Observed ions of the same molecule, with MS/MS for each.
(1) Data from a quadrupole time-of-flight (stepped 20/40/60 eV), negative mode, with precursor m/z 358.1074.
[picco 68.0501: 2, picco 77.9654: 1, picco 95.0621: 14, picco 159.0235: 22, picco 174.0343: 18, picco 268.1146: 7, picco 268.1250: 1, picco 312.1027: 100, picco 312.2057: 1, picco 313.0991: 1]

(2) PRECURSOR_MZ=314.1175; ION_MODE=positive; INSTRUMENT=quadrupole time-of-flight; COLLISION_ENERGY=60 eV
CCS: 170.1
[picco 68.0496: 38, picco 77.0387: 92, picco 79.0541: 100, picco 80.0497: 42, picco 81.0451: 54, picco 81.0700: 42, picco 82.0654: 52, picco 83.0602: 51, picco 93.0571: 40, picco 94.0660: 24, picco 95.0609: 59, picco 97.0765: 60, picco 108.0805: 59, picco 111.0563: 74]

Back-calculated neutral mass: 313.1092 from 358.1074 as [M+HCOO]-; 313.1102 from 314.1175 as [M+H]+.
FORMULA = C13H19N3O4S
FRAGMENTS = from the [M+HCOO]- precursor, 312.1027 C13H18N3O4S-, 268.1146 C12H18N3O2S-, 174.0343 C5H8N3O2S-, 159.0235 C5H7N2O2S-, 95.0621 C5H7N2-
NAME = 6-[(1,4-dimethyl-1H-pyrazol-5-yl)sulfonyl]-6-azaspiro[2.5]octane-1-carboxylic acid
SMILES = Cc1cnn(C)c1S(=O)(=O)N1CCC2(CC1)CC2C(=O)O
